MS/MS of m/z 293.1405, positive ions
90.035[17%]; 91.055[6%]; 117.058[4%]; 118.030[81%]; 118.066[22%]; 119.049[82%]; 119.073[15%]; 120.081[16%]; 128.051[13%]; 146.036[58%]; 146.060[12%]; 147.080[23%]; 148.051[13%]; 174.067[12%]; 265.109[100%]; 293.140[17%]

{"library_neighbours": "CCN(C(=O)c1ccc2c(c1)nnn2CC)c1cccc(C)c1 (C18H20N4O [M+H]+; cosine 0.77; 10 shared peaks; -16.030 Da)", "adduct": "[M+H]+", "formula": "C17H16N4O", "fragments": "265.109 C15H13N4O+, 146.036 C7H4N3O+, 118.030 C7H4NO+", "neutral_losses": "C2H4 (ethylene) to 265.109", "diagnostic_ions": "91.055 = benzyl/tropylium", "name": "5-(2,3-dihydro-1H-indole-1-carbonyl)-1-ethyl-1H-1,2,3-benzotriazole", "smiles": "CCn1nnc2cc(C(=O)N3CCc4ccccc43)ccc21", "instrument": "Bruker timsTOF Pro 2", "collision_energy": "40 eV", "ccs": "172.9"}
